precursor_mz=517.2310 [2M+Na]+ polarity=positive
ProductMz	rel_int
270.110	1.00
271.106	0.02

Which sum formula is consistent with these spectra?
C14H17NO3
Instrument:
Bruker timsTOF Pro 2
CE:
stepped 20/40/60 eV
Collision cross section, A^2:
223.3
